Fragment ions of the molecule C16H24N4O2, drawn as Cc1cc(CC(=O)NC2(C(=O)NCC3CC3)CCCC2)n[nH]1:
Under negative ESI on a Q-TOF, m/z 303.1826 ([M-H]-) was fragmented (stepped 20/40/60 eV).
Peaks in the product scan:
strong (>30%): 121.041 [C6H5N2O-] 181.135 [C10H17N2O-] 207.114 [C11H15N2O2-] 285.172 [C16H21N4O-] 303.183 [C16H23N4O2-]
medium (5-30%): 93.046 [C5H5N2-] 95.062 [C5H7N2-] 110.061 [C6H8NO-] 119.049 [C8H7O-] 164.108 [C10H14NO-]
weak (<5%): 82.066 [C5H8N-]
Collision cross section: 174.3
